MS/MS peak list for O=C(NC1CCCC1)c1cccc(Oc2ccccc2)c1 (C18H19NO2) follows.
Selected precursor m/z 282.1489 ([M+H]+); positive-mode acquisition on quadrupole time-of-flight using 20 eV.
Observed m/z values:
#mz	Relative intensity	ion
153.071	2	C12H9+
171.081	27	C12H11O+
197.060	6	C13H9O2+
214.087	81	C13H12NO2+
282.149	100	C18H20NO2+
CCS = 173.0
